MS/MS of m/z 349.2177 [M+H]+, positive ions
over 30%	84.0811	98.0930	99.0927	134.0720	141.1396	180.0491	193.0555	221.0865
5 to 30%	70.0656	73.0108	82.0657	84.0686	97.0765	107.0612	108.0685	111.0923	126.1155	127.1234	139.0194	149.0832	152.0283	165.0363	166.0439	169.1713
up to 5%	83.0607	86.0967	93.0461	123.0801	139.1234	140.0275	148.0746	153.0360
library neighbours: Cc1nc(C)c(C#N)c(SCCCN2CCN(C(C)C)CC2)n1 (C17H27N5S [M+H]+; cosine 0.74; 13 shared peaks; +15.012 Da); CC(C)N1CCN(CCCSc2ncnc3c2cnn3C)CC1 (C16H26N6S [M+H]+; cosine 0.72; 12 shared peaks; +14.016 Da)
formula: C17H28N6S
smiles: Cc1cc2nnc(SCCCN3CCN(C(C)C)CC3)n2c(C)n1
instrument: Bruker timsTOF Pro 2
collision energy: 60 eV
ccs: 183.6
